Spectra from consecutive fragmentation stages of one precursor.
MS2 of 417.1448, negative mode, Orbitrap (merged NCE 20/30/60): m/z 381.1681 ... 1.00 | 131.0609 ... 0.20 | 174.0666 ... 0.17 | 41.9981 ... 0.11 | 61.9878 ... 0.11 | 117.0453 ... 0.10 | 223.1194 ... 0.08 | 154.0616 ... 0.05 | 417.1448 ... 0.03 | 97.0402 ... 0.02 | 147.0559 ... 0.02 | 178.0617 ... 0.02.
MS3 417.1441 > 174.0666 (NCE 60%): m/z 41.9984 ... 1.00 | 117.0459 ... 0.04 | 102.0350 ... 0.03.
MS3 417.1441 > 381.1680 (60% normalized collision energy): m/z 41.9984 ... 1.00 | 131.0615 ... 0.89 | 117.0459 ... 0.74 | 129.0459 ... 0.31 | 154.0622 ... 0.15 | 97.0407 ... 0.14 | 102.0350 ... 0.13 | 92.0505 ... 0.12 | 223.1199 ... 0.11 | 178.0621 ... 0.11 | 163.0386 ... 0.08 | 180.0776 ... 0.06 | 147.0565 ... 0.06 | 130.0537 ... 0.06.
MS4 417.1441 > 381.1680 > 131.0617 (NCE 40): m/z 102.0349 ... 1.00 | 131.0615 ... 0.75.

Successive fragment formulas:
C19H22ClN6O3- -(C10H14ClN3O2)-> C9H8N3O-
C19H22ClN6O3- -(ClH)-> C19H21N6O3- -(C11H14N4O3)-> C8H7N2-
Question: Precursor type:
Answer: [M+Cl]-
Question: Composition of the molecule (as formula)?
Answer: C19H22N6O3
Question: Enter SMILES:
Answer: Cn1c(N2CCC(NC(=O)Cn3cnc4ccccc43)C2)cc(=O)n(C)c1=O
